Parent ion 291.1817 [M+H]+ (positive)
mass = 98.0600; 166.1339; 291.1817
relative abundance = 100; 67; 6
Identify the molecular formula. C15H22N4O2
Interpreted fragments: 166.1339 C9H16N3+, 98.0600 C5H8NO+
Structure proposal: CN1C(=O)CCC1C(=O)N1CCCC(c2cc(C)[nH]n2)C1
Instrument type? Orbitrap ID-X
CE: 30% (normalized)
